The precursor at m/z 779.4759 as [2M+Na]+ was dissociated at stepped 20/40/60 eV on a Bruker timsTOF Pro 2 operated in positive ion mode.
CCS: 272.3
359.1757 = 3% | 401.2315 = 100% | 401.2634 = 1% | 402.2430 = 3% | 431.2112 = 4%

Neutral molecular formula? C23H30N4O.
